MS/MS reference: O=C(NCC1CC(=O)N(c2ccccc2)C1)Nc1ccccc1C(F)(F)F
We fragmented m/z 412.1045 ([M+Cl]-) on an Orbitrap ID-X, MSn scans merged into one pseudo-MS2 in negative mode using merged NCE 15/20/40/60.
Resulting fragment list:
# ABUNDANT (over 30%)
376.1269 160.0377
# LESS ABUNDANT (5 to 30%)
120.0255 100.0193
# LOW ABUNDANCE (up to 5%)
412.1034 215.0818 140.0316 41.9983
